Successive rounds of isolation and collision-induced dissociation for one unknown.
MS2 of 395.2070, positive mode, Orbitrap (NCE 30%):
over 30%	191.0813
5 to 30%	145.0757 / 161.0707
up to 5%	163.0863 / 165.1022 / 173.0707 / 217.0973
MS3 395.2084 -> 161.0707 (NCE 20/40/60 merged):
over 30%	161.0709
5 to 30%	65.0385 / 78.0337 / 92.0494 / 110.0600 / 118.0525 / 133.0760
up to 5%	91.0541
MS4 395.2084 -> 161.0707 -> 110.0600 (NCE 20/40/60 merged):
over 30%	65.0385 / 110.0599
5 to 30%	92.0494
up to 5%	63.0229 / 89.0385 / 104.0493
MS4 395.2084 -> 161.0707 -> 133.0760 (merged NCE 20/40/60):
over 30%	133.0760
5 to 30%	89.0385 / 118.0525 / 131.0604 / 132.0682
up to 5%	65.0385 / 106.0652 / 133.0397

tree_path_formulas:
C22H27N4O3+ -(C13H18N2O2)-> C9H9N2O+ -(C3HN)-> C6H8NO+
C22H27N4O3+ -(C13H18N2O2)-> C9H9N2O+ -(CO)-> C8H9N2+
Q: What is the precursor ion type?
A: [M+H]+
Q: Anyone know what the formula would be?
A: C22H26N4O3
Q: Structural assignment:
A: Cc1ccc(N2CCCC(NC(=O)c3cccnc3N3CCOCC3)C2=O)cc1
